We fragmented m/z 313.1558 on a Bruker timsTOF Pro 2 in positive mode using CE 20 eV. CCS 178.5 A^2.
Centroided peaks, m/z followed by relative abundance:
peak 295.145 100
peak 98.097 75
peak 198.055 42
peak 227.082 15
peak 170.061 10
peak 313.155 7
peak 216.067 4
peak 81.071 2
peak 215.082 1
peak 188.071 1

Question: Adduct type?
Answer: [M+H]+
Question: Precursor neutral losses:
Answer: H2O (water) to 295.145
Question: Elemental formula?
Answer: C18H20N2O3
Question: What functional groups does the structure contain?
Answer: amide; alcohol; benzene ring; pyridine; pyrrolidine
Question: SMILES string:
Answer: O=C(c1ccc(Oc2ccccc2)cn1)N1CCCC1(C)CO
